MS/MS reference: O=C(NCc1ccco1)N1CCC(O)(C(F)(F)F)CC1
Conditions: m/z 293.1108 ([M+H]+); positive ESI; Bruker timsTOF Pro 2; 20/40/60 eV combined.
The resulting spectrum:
peak_mz	Abund %	Annotation
77.020	2	C3H3F2+
81.034	10
95.030	2	C3H5F2O+
105.052	2	C5H7F2+
115.036	8	C3H6F3O+
125.021	2	C4H4F3O+
132.062	4	C6H8F2N+
135.042	5	C6H6F3+
152.069	7	C6H9F3N+
196.059	100	C7H9F3NO2+
225.085	5	C8H12F3N2O2+
293.112	2	C12H16F3N2O3+
